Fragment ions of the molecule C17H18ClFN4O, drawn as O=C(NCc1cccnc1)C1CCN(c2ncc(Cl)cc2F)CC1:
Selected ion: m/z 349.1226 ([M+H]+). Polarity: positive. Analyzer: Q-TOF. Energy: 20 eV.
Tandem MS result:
Dominant (>30%): [349.123 [C17H19ClFN4O+] / 241.055 [C11H11ClFN2O+]]
Intermediate (5-30%): [213.060 [C10H11ClFN2+] / 159.012 [C6H5ClFN2+] / 109.076 [C6H9N2+]]
CCS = 178.1
